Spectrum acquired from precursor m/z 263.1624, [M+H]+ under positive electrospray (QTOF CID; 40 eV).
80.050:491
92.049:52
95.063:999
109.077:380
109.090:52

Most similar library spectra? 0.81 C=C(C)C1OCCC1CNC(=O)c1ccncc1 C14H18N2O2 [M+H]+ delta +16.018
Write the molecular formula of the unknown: C12H18N6O
For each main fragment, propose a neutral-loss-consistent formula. 109.077 C6H9N2+, 92.049 C6H6N+, 80.050 C5H6N+
Identify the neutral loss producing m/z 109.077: C6H10N4O
Structure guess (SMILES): COC1CN(Cc2n[nH]cc2C)CC1c1c[nH]nn1
Structure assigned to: 4-[(3S,4S)-4-methoxy-1-[(4-methyl-1H-pyrazol-3-yl)methyl]pyrrolidin-3-yl]-1H-1,2,3-triazole
